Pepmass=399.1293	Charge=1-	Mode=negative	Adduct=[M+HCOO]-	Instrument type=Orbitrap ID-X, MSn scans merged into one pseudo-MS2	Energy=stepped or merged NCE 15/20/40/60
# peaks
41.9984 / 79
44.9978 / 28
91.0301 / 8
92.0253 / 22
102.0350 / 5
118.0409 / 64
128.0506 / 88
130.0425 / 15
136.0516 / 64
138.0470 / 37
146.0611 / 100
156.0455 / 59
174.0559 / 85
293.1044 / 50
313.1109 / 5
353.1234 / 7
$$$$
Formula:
C16H17F3N4O2
What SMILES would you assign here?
O=C(NCc1nccn1CC(F)(F)F)NC1c2ccccc2CC1O
